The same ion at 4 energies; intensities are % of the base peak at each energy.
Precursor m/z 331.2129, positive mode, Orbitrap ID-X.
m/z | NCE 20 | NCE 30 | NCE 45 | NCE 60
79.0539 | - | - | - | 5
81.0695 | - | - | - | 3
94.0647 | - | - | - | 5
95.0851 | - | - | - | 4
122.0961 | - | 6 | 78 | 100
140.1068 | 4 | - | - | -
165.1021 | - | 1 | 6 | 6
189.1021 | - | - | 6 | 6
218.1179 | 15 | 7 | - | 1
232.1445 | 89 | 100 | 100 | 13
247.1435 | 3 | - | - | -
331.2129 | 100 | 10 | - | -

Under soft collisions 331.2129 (C18H27N4O2+) leads; under hard collisions 122.0961 (C8H12N+) leads.
Adduct: [M+H]+
Formula: C18H26N4O2
Smiles: O=C(CN1CC2CCCC2(c2nnc(C3CC3)o2)C1)NCC1CC1
